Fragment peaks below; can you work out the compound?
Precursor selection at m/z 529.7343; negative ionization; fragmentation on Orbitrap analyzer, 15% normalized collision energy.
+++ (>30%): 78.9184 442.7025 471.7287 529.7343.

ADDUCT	[M-H]-
PRECURSOR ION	C11H8Br4N3O2-
FRAGMENTS	471.7287 C9H6Br4N3-, 442.7025 C8H3Br4N2-, 78.9184 Br-
FORMULA	C11H9Br4N3O2
RDBE	7
GROUPS	carboxylic acid; benzene ring; imidazole; aryl bromide
NAME	TMCB
SMILES	CN(C)c1nc2c(Br)c(Br)c(Br)c(Br)c2n1CC(=O)O
